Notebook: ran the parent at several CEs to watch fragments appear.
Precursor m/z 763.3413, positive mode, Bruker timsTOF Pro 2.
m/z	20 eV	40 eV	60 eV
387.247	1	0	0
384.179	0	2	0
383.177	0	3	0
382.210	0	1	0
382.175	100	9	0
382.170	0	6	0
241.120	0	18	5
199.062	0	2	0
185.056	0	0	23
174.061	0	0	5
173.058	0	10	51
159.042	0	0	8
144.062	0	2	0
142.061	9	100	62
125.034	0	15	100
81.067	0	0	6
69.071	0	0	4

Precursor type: [2M+H]+. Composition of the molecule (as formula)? C19H22F3N3O2. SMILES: Cn1nc(C(=O)NC(c2cccc(C(F)(F)F)c2)C2CCCCC2)cc1O.
